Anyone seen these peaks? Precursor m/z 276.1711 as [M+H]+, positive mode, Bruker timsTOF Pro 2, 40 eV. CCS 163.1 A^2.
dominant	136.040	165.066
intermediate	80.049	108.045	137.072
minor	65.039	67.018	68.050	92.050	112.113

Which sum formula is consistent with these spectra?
C15H21N3O2
Proposed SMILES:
Cc1nn(C)c(=O)c(C(=O)N2CC3CCCC3C2)c1C
